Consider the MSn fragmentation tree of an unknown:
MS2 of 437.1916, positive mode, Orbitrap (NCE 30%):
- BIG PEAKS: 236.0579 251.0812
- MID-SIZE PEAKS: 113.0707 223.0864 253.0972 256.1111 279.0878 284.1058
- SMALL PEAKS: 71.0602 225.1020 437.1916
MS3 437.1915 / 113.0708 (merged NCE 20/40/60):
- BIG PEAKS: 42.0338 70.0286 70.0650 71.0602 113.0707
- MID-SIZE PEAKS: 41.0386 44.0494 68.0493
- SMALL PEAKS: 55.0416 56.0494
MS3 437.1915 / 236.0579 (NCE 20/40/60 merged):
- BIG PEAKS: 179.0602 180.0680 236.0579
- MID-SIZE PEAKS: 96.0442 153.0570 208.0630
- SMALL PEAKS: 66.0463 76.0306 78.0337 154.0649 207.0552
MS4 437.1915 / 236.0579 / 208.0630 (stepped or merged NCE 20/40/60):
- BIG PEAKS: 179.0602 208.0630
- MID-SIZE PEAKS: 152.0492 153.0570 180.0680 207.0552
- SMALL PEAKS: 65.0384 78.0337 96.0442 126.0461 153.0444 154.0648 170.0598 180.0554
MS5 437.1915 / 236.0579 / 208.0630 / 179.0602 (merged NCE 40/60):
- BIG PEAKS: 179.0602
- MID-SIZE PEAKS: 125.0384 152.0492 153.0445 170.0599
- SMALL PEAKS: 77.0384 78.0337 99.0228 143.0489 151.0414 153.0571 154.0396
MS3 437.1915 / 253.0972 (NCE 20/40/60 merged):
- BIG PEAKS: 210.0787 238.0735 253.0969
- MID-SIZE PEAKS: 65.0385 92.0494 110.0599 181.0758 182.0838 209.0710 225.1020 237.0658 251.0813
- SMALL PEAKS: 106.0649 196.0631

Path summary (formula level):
C22H25N6O4+, minus C17H16N4O3 gives C5H9N2O+
C22H25N6O4+, minus C10H19NO3 gives C12H6N5O+, minus CO gives C11H6N5+
1. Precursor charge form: [M+H]+
2. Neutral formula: C22H24N6O4
3. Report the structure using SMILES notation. c1cccc(-c2c(C(=O)N3CCN(C(=O)OCC)CC3)nnn2-c2ccccc2OC)n1
